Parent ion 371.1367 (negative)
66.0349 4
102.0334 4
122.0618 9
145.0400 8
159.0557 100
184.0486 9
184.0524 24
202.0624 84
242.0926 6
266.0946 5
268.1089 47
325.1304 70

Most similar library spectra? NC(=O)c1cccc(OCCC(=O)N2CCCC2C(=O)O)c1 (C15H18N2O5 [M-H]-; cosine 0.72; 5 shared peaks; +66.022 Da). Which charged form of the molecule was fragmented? [M+HCOO]-. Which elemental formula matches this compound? C17H18N4O3. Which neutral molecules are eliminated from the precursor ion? CH2O2 (formic acid from the adduct) to 325.1304. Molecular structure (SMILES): Cc1nnc(-c2cccc(C(=O)NC3CC(=O)N(C4CC4)C3)c2)o1. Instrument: Bruker timsTOF Pro 2. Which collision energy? 40 eV. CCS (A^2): 191.6.
